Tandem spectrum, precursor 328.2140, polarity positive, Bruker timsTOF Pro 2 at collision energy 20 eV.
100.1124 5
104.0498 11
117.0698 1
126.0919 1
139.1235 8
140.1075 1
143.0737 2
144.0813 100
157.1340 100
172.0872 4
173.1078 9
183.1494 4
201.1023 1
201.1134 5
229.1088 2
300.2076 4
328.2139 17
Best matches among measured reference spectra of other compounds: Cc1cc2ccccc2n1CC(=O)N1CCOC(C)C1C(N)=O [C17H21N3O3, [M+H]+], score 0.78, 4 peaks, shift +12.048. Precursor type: [M+H]+. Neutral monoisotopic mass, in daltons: 327.2059. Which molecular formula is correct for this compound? C18H25N5O. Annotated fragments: 201.1134 C11H13N4+, 183.1494 C10H19N2O+, 172.0872 C10H10N3+, 157.1340 C8H17N2O+, 139.1235 C8H15N2+, 100.1124 C6H14N+. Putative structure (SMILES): c1ccc(-n2cc(C(C)NCC(=O)N3CCCCCC3)nn2)cc1.
